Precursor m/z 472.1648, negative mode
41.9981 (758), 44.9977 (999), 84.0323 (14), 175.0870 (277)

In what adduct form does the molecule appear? [M+HCOO]-. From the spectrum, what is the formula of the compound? C23H26ClN3O3. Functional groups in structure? lactam; urea; benzene ring; piperazine; aryl chloride. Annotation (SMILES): O=C1NCCN(C(=O)NCC2(c3cccc(Cl)c3)CCOCC2)C1c1ccccc1. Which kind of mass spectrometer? Orbitrap ID-X. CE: NCE 60%.
